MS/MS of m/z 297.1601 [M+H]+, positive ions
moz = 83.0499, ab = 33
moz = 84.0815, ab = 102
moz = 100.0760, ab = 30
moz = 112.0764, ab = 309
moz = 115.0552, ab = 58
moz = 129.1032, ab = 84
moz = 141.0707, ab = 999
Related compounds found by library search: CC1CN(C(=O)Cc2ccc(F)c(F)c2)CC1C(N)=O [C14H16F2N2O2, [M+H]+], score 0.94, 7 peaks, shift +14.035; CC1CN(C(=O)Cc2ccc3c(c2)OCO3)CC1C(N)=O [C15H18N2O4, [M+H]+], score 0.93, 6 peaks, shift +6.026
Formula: C18H20N2O2
Which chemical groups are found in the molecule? amide; benzene ring; pyrrolidine
Inferred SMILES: CC1CN(C(=O)Cc2cccc3ccccc23)CC1C(N)=O
Assigned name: (3S,4S)-4-methyl-1-[2-(naphthalen-1-yl)acetyl]pyrrolidine-3-carboxamide
Which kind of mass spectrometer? Bruker timsTOF Pro 2
Which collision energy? 40 eV
CCS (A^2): 169.6
